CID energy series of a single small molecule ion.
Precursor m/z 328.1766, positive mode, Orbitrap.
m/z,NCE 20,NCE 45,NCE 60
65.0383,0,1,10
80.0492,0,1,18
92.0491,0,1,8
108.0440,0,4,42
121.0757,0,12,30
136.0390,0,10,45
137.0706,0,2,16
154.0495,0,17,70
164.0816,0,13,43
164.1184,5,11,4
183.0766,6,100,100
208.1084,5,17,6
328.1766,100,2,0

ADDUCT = [M+H]+
FORMULA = C17H21N5O2
SMILES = Cc1nn(C)c(=O)c(C(=O)N2CCN(c3ccccn3)CC2)c1C
